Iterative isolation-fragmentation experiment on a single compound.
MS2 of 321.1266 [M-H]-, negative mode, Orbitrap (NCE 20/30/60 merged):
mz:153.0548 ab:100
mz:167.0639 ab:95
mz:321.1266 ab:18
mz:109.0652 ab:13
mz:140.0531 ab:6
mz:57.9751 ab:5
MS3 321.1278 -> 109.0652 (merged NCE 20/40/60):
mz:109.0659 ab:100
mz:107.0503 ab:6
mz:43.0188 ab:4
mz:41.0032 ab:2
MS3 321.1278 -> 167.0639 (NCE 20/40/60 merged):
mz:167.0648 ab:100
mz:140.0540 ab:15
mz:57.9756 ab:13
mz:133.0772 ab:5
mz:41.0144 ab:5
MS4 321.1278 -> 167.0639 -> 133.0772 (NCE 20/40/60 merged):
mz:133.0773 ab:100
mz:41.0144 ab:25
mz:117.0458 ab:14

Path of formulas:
C16H21N2O3S- -(C9H12N2O2S)-> C7H9O-
C16H21N2O3S- -(C8H10O3)-> C8H11N2S- -(H2S)-> C8H9N2-
formula: C16H22N2O3S
smiles: CC1CCc2nc(NC(=O)C3CCCCC3C(=O)O)sc2C1
